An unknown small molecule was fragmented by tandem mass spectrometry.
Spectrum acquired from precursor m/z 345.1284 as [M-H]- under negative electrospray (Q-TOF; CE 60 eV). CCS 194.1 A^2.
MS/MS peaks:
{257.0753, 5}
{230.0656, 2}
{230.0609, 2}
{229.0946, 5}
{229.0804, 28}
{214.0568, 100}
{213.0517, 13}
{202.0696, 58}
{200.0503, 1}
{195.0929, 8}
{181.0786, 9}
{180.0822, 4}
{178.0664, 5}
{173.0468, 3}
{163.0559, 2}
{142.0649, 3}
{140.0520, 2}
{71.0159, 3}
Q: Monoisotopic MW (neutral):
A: 346.1351
Q: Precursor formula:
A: C18H21N2O3S-
Q: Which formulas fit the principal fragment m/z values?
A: 257.0753 C14H13N2OS-; 229.0804 C13H13N2S-; 202.0696 C12H12NS-
Q: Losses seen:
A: C4H8O2 (C4H8O2) to 257.0753
Q: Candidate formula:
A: C18H22N2O3S
Q: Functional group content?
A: amide; alcohol; benzene ring; thiazole
Q: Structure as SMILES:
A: Cc1sc(NC(=O)C(C)(O)C(C)O)nc1-c1ccc2c(c1)CCC2
